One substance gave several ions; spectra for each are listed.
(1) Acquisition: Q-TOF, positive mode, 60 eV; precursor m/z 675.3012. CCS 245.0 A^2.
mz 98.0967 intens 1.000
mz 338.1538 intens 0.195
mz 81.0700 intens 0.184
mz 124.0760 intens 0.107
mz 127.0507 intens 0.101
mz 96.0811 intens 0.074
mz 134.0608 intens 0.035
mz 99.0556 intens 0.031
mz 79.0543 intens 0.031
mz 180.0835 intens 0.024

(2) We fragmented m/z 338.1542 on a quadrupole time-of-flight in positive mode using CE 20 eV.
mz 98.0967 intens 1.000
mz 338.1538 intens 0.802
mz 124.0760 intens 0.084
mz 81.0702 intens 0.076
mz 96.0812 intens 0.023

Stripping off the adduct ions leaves 337.1470 from 675.3012 as [2M+H]+, 337.1469 from 338.1542 as [M+H]+.
- Give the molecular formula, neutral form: C16H23N3O3S
- Major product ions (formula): from the [2M+H]+ precursor, 134.0608 C8H8NO+, 124.0760 C7H10NO+, 98.0967 C6H12N+, 96.0811 C6H10N+, 81.0700 C6H9+
- Give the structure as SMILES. CCNS(=O)(=O)c1cccc(CNC(=O)N2CC3CCC3C2)c1
